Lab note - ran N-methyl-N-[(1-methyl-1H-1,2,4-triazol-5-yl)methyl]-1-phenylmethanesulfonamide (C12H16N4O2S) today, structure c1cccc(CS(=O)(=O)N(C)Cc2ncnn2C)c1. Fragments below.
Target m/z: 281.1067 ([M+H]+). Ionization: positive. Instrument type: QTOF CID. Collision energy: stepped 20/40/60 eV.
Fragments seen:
91.0547 100
96.0561 2
134.0972 14
174.1032 18
217.1452 5
281.1065 2
